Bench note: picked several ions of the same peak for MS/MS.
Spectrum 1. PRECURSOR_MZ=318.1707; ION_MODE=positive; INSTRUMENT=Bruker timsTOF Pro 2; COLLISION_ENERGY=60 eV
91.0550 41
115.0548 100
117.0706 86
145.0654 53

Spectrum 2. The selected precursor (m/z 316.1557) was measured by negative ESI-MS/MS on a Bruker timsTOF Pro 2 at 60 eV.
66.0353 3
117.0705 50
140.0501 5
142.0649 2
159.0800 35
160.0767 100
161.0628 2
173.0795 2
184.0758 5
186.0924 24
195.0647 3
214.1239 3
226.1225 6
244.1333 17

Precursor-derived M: 317.1634 from 318.1707 as [M+H]+; 317.1630 from 316.1557 as [M-H]-.
- What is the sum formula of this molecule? C18H23NO4
- Write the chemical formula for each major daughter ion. from the [M-H]- precursor, 244.1333 C15H18NO2-, 186.0924 C12H12NO-, 160.0767 C10H10NO-, 159.0800 C11H11O-, 117.0705 C9H9-
- Deduced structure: C(CN(CC1CCCO1)C(=O)c1ccc2c(c1)CCC2)C(=O)O
- So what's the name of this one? 3-[1-(2,3-dihydro-1H-inden-5-yl)-N-[(oxolan-2-yl)methyl]formamido]propanoic acid
